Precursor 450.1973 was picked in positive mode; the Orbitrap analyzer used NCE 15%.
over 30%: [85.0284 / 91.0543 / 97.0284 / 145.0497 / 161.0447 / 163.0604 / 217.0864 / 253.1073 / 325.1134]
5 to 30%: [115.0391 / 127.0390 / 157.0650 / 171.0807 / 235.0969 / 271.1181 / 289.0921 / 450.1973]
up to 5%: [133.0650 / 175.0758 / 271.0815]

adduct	[M+NH4]+
neutral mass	432.1632
fragments	325.1134 C12H21O10+; 253.1073 C13H17O5+; 217.0864 C13H13O3+; 163.0604 C6H11O5+; 145.0497 C6H9O4+; 97.0284 C5H5O2+; 91.0543 C7H7+; 85.0284 C4H5O2+
formula	C19H28O11
rdbe	6
groups	alcohol; glycoside; benzene ring
name	Benzyl gentiobioside
smiles	c1(COC2OC(COC3OC(CO)C(O)C(O)C3O)C(O)C(O)C2O)ccccc1
main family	Rosaceae
